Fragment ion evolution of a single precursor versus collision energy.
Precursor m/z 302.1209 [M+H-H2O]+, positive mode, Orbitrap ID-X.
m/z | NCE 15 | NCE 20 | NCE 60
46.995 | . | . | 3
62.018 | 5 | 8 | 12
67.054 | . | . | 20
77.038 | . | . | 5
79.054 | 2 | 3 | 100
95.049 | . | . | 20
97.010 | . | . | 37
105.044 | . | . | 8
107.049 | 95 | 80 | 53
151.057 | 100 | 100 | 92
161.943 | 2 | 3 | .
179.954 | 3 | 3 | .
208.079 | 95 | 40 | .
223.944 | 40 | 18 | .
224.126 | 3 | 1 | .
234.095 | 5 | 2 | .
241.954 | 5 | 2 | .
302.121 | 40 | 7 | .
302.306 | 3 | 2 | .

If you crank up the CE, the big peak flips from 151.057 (C9H11S+) to 79.054 (C6H7+).
Q: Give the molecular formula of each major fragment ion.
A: 208.079 C11H14NOS+; 151.057 C9H11S+; 107.049 C7H7O+; 97.010 C5H5S+; 95.049 C6H7O+; 79.054 C6H7+; 67.054 C5H7+
Q: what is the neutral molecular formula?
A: C17H21NO3S
Q: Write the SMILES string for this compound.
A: O=C(NCCC(O)c1ccco1)C1(c2cccs2)CCCC1
